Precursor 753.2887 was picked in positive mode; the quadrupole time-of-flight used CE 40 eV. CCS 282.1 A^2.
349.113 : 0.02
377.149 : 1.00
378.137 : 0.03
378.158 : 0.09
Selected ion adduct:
[2M+H]+
Molecule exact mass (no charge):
376.1399
Empirical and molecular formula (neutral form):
C20H19F3N2O2
